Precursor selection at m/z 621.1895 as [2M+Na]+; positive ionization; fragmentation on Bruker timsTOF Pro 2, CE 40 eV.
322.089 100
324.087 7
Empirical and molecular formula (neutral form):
C14H18FNO3S
Precursor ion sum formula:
C28H36F2N2NaO6S2+
